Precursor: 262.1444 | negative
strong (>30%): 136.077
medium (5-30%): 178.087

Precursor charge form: [M-H]-. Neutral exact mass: 263.1521. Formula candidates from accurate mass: C13H23F2NS (-1.0 ppm), C10H22ClN5O (+1.5 ppm), C15H21NO3 (-1.8 ppm), C11H17N7O (+8.4 ppm); 9 CHNOPSFCl formulas within 10 ppm. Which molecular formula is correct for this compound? C15H21NO3. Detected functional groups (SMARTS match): amide, alcohol, benzene ring. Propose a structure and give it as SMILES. C1CCCC1(O)CC(=O)Nc1ccc(CCO)cc1. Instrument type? Bruker timsTOF Pro 2. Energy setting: 20 eV. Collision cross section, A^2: 169.1.
